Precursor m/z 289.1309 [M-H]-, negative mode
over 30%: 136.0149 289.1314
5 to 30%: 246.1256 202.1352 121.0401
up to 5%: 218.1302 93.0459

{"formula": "C14H18N4O3", "precursor_ion": "C14H17N4O3-", "fragments": "246.1256 C13H16N3O2-; 218.1302 C12H16N3O-; 136.0149 C5H2N3O2-; 121.0401 C6H5N2O-", "smiles": "N#Cc1cn(CCC(=O)NC2CCCCC2)c(=O)[nH]c1=O", "instrument": "Bruker timsTOF Pro 2", "collision_energy": "20 eV", "ccs": "171.5"}
